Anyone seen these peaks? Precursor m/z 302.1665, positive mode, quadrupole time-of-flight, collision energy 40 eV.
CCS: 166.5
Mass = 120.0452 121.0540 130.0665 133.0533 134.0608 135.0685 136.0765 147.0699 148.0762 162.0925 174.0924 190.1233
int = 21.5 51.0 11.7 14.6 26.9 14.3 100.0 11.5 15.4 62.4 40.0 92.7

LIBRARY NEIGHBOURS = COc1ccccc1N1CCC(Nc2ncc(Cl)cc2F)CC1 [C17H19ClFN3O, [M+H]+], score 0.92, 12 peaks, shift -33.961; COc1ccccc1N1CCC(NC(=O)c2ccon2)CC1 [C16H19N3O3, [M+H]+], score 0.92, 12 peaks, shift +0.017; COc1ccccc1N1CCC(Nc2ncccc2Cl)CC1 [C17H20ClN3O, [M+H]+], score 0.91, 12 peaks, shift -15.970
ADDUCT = [M+H]+
NEUTRAL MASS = 301.1590
CANDIDATE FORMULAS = C17H20FN3O (+0.6 ppm), C7H18F3N9O (+1.9 ppm), C17H23N3S (-6.8 ppm); 21 CHNOPSFCl formulas within 10 ppm
FORMULA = C17H20FN3O
PRECURSOR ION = C17H21FN3O+
FRAGMENTS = 190.1233 C12H16NO+, 174.0924 C11H12NO+, 162.0925 C10H12NO+, 148.0762 C9H10NO+, 136.0765 C8H10NO+, 134.0608 C8H8NO+, 121.0540 C7H7NO+, 120.0452 C7H6NO+
GROUPS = methoxy, aniline nitrogen, benzene ring, pyridine, piperidine, aryl fluoride
SMILES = COc1ccccc1N1CCC(Nc2ncccc2F)CC1
